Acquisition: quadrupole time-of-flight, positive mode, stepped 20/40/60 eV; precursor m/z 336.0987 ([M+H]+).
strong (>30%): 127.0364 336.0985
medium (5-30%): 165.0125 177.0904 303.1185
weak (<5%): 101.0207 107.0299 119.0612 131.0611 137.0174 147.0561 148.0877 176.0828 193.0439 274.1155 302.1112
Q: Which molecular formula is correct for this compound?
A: C16H15F2N3OS
Q: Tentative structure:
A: c1(F)ccc(CN2CCCC(Sc3ncccn3)C2=O)c(F)c1
